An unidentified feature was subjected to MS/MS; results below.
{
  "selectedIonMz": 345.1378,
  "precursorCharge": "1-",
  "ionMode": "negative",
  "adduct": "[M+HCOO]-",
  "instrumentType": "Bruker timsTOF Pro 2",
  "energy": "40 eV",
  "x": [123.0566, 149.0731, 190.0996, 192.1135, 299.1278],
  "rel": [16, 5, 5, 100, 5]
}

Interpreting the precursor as [M+HCOO]- gives M = 345.1378 - 44.9982, i.e. 300.1396 Da.
32 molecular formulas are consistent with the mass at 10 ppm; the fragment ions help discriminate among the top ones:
C13H18F2N4O2 -0.6 ppm, 100%
C19H16N4 +7.0 ppm, 100%
C9H14F2N10 +8.3 ppm, 100%
Tie-break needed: C13H18F2N4O2 = C19H16N4 on fragment coverage. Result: C13H18F2N4O2 (-0.6 ppm, RDBE 6).
Diagnostic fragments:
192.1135 C10H14N3O-, loss of C4H5F2NO3
123.0566 C6H7N2O-, loss of C8H12F2N2O3
Which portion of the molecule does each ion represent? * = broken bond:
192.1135 *N1CCN(c2cc(OC)ccn2)CC1
123.0566 *N(*)c1cc(OC)ccn1
Answer: C13H18F2N4O2, COc1ccnc(N2CCN(C(=O)NCC(F)F)CC2)c1
